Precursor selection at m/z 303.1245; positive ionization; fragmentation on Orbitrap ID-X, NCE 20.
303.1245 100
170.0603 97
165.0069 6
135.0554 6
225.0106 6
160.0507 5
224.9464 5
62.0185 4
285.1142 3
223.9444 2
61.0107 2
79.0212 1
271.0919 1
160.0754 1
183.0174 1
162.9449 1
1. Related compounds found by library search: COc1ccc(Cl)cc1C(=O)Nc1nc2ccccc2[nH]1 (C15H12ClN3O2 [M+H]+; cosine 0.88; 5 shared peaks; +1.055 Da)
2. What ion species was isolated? [M+H]+
3. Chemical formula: C18H14N4O
4. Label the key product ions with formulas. 170.0603 C11H8NO+; 160.0507 C8H6N3O+
5. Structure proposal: O=C(Nc1nc2ccccc2[nH]1)c1cccc(-n2cccc2)c1
6. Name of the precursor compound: MKI-1
